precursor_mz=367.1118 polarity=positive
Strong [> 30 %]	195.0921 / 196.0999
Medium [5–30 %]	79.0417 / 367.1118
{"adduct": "[M+H]+", "formula": "C20H18N2O3S", "fragments": "195.0921 C13H11N2+, 79.0417 C5H5N+", "groups": "methoxy, aniline nitrogen, sulfonamide, benzene ring, pyridine", "smiles": "COc1ccc(S(=O)(=O)Nc2ccccc2C=Cc2ccncc2)cc1", "instrument": "Orbitrap ID-X", "collision_energy": "NCE 30"}
